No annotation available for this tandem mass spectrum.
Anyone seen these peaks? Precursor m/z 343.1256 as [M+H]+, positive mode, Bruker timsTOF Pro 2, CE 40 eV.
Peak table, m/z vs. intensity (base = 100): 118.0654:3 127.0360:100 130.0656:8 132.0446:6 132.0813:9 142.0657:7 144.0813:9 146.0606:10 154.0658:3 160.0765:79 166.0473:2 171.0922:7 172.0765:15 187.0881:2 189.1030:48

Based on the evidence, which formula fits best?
C19H16F2N2O2
Proposed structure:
C1N(C(=O)Cc2cc(F)ccc2F)CCC12C(=O)Nc1ccccc12
